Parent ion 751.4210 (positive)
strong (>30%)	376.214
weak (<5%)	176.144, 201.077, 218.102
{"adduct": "[2M+H]+", "formula": "C22H25N5O", "precursor_ion": "C44H51N10O2+", "fragments": "376.214 C22H26N5O+; 201.077 C10H9N4O+; 176.144 C12H18N+", "smiles": "CCc1ccc(C2CCN(C(=O)Nc3ccn(Cc4ccncc4)n3)C2)cc1", "instrument": "Bruker timsTOF Pro 2", "collision_energy": "40 eV", "ccs": "281.1"}
